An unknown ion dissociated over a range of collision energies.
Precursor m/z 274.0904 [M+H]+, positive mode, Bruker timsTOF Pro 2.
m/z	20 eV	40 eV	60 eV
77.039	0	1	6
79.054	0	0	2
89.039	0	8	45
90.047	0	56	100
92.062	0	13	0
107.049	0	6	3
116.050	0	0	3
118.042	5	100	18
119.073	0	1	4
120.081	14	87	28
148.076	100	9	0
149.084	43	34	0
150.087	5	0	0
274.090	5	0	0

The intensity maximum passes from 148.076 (C9H10NO+) at low energy to 90.047 (C7H6+) at high energy.
From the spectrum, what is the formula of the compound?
C15H15NO2S
Identify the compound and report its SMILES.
CNC(=O)c1ccc(CSc2ccccc2O)cc1
